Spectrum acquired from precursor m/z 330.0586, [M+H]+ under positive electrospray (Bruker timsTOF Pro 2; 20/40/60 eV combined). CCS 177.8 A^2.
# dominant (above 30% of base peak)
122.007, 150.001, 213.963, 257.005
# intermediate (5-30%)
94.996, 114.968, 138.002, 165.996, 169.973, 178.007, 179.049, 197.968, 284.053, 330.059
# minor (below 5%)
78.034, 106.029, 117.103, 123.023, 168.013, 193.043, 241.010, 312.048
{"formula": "C12H15N3O4S2", "smiles": "CCNC(=O)C(C)NS(=O)(=O)c1ccc2[nH]c(=O)sc2c1"}
